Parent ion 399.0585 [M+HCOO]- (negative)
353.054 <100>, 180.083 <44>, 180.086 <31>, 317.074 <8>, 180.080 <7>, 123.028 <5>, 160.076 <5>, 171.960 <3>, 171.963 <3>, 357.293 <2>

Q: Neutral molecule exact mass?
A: 354.0605
Q: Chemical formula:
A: C16H16ClFN2O2S
Q: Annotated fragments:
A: 353.054 C16H15ClFN2O2S-; 180.083 C10H11FNO-; 160.076 C10H10NO-
Q: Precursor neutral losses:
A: CH2O2 (formic acid from the adduct) to 353.054
Q: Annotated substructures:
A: urea; benzene ring; morpholine; thiophene; aryl fluoride; aryl chloride
Q: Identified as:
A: N-[(5-chlorothiophen-2-yl)methyl]-2-(4-fluorophenyl)morpholine-4-carboxamide
Q: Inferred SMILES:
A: O=C(NCc1ccc(Cl)s1)N1CCOC(c2ccc(F)cc2)C1
Q: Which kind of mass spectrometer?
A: Bruker timsTOF Pro 2
Q: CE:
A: 20 eV
Q: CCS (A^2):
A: 191.1
